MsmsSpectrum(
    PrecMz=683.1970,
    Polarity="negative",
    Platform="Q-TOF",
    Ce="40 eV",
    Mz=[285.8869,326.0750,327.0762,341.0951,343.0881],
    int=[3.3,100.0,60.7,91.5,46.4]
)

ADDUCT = [2M-H]-
FORMULA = C18H18N2O3S
RDBE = 11
